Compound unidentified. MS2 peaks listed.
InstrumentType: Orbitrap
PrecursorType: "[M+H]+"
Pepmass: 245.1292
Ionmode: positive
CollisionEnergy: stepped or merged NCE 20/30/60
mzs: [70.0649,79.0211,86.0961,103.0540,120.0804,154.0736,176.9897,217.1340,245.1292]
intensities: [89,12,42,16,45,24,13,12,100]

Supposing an [M+H]+ ion, M works out to 245.1292 - 1.0073 = 244.1219 Da.
Within 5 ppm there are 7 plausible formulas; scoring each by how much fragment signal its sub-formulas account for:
C7H16N8S +0.2 ppm, 61%
C9H19F3N2S -0.7 ppm, 52%
C11H17FN2O3 -1.6 ppm, 84%
C6H18ClFN6O +1.9 ppm, 44%
C14H16N2O2 +3.1 ppm, 90%
Looks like C14H16N2O2 is the answer: fragments fit, +3.1 ppm, RDBE 8.
Fragment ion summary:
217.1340 C13H17N2O+, loss of carbon monoxide (CO)
154.0736 C7H10N2O2+, loss of C7H7
120.0804 C8H10N+, loss of C6H7NO2; phenylalanine immonium
103.0540 C8H7+, loss of C6H10N2O2
70.0649 C4H8N+, loss of C10H9NO2; pyrrolinium (proline/pyrrolidine immonium)
Fragmentation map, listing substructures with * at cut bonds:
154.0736 *C1NC(=O)C2CCCN2C1=O
120.0804 *NC(*)Cc1ccccc1
103.0540 *C(*)Cc1ccccc1
70.0649 *C1CCCN1*
Compound: O=C1NC(Cc2ccccc2)C(=O)N2CCCC12; Formula: C14H16N2O2
Molecule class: Amino acids, peptides, and analogues
